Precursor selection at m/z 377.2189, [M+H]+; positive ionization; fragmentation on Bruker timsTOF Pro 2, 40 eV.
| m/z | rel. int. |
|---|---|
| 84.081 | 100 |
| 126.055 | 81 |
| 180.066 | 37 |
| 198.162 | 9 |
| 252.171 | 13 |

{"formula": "C19H28N4O4", "smiles": "Cc1cc(O)cc(=O)n1CCC(=O)N1CCN(C(=O)CN2CCCC2)CC1"}
